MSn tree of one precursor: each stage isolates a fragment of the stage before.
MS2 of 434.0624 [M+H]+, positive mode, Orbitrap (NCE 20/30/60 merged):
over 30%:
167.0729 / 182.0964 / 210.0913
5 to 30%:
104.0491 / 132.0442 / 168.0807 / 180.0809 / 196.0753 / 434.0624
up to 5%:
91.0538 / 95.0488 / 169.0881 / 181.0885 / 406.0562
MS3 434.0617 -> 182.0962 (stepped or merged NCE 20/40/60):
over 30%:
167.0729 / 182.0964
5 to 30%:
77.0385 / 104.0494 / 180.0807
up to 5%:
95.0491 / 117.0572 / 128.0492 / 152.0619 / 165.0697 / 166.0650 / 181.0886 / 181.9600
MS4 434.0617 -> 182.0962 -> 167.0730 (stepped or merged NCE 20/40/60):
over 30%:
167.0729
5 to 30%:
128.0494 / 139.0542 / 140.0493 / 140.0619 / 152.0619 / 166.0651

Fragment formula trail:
C21H17BrN5O+ -(C8H5BrN4O)-> C13H12N+ -(CH3)-> C12H9N+
{"formula": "C21H16BrN5O", "smiles": "O=C(Cn1nnnc1-c1ccc(Br)cc1)N(c1ccccc1)c1ccccc1"}
